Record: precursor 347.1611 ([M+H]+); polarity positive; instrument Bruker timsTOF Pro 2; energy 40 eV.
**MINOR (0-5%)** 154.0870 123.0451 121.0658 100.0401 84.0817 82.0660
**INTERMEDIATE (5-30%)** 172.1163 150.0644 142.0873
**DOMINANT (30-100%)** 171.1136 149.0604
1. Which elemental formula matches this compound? C18H22N2O5
2. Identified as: 3-({1-[2-(2,3-dihydro-1,4-benzodioxin-6-yl)acetyl]pyrrolidin-3-yl}methyl)-1,3-oxazolidin-2-one
3. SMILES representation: O=C(Cc1ccc2c(c1)OCCO2)N1CCC(CN2CCOC2=O)C1
